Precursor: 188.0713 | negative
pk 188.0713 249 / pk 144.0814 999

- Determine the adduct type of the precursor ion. [M-H]-
- Provide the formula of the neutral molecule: C11H11NO2
- Elemental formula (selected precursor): C11H10NO2-
- Total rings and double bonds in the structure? 7
- SMILES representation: Cc1cc2ccccc2n1CC(=O)O
- MS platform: Orbitrap ID-X
- Which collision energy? 15% (normalized)
